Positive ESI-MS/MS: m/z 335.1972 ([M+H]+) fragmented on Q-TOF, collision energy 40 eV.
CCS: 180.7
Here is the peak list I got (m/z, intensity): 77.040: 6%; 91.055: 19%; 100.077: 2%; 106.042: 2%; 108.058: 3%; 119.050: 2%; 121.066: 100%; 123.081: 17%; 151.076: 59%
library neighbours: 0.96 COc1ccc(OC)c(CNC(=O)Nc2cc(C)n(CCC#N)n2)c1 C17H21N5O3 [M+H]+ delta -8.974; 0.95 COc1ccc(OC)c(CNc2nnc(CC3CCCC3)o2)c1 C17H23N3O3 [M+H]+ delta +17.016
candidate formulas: C18H26N2O4 (+2.0 ppm), C13H27ClN6O2 (+4.6 ppm), C13H26F4N2O3 (+5.9 ppm); 27 CHNOPSFCl formulas within 10 ppm
formula: C18H26N2O4
smiles: COc1ccc(OC)c(CN(C(=O)C2CN(C)CCO2)C2CC2)c1
name: N-cyclopropyl-N-[(2,5-dimethoxyphenyl)methyl]-4-methylmorpholine-2-carboxamide
